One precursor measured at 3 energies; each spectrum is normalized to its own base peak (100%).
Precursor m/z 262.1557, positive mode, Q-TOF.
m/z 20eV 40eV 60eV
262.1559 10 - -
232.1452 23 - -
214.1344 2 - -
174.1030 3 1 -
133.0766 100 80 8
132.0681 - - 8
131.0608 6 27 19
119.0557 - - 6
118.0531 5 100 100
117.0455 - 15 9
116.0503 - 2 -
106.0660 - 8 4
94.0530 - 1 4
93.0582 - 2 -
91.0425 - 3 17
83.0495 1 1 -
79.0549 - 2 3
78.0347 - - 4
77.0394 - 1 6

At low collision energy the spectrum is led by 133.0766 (C8H9N2+); at high energy, 118.0531 (C7H6N2+) takes over.
PRECURSOR_TYPE: [M+H]+. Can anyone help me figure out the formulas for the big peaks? 232.1452 C13H18N3O+, 133.0766 C8H9N2+, 131.0608 C8H7N2+, 118.0531 C7H6N2+, 117.0455 C7H5N2+, 91.0425 C6H5N+. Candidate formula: C14H19N3O2. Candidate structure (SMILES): CCC1(C(=O)NC(c2ncccn2)C2CC2)COC1.
